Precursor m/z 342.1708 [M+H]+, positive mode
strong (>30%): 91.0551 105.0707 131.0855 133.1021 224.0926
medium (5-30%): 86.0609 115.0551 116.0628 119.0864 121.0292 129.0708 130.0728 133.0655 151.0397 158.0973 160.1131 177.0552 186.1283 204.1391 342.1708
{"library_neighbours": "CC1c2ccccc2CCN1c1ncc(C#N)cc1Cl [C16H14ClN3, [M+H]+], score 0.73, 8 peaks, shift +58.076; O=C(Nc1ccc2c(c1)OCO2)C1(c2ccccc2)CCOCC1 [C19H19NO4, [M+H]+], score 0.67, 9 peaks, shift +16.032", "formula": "C20H23NO4", "diagnostic_ions": "91.0551 = benzyl/tropylium", "smiles": "CC1c2ccccc2CCN1CC(O)COc1ccc(C(=O)O)cc1", "instrument": "Bruker timsTOF Pro 2", "collision_energy": "40 eV", "ccs": "187.0"}
